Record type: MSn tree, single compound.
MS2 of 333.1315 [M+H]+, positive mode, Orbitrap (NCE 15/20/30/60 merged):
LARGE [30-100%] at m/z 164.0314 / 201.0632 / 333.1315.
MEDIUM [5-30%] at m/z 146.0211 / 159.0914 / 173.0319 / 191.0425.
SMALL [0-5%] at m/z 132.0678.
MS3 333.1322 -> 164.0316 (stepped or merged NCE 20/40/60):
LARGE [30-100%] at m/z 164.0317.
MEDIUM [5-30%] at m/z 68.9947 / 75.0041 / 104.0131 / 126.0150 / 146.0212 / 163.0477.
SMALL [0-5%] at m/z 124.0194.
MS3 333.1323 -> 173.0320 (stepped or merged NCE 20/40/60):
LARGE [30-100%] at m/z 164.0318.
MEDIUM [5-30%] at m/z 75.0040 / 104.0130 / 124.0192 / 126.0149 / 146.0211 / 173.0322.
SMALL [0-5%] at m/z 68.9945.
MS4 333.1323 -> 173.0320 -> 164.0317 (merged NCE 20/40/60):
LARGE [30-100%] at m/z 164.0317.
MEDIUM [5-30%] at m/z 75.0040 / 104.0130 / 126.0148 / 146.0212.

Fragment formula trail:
C17H16F3N4+ -(C8H12FN3)-> C9H4F2N+
C17H16F3N4+ -(C10H12N2)-> C7H4F3N2+
State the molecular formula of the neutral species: C17H15F3N4. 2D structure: Cc1nc2ccccc2n1C1CN(c2cc(C(F)(F)F)ccn2)C1.
